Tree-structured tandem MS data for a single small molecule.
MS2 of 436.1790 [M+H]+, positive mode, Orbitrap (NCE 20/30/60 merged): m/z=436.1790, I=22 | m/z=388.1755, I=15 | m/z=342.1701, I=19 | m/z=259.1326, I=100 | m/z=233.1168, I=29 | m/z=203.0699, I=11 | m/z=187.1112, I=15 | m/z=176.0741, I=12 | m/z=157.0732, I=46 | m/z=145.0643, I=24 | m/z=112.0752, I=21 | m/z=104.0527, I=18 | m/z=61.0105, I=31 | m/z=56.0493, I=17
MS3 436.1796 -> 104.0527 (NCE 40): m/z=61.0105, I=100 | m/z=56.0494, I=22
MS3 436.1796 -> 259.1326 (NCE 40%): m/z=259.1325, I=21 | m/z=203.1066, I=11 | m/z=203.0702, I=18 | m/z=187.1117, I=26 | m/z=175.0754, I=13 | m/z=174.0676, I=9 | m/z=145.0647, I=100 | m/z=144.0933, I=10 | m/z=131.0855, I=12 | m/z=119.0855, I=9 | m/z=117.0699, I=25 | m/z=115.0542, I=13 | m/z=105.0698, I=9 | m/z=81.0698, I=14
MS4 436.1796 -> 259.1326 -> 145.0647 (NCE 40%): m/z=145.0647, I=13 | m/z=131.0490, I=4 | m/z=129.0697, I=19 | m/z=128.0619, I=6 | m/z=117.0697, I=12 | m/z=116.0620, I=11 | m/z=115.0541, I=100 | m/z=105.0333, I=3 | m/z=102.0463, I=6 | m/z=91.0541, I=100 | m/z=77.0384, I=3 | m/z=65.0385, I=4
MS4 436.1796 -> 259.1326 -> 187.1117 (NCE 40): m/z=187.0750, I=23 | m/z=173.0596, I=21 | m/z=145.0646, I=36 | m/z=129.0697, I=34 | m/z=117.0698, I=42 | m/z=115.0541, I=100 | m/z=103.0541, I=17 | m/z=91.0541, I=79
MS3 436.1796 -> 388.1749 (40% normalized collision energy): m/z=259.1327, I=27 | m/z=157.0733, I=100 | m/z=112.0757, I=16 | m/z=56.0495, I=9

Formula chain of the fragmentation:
C22H30NO6S+ -(C18H20O6)-> C4H10NS+
C22H30NO6S+ -(C6H11NO3S)-> C16H19O3+ -(C6H10O2)-> C10H9O+
C22H30NO6S+ -(C6H11NO3S)-> C16H19O3+ -(C3H4O2)-> C13H15O+
C22H30NO6S+ -(CH4S)-> C21H26NO6+
Question: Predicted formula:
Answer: C22H29NO6S
Question: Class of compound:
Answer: Carboxylic acids and derivatives
Question: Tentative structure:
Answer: CCCCc1cc(=O)oc2c(C)c(OC(C)C(=O)NC(CCSC)C(=O)O)ccc12
Question: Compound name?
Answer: EiM07-16990
